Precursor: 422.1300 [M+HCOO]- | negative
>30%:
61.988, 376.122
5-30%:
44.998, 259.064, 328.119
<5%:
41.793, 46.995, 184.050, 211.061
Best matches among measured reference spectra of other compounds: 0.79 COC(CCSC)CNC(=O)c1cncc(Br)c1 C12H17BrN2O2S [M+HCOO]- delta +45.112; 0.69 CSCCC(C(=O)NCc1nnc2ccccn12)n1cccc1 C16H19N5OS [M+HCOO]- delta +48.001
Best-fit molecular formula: C20H19N5OS
Give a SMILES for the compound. CSc1nn(Cc2ccccc2)c(N)c1-c1nc(-c2cccc(C)c2)no1
MS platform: Orbitrap ID-X
Energy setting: NCE 20
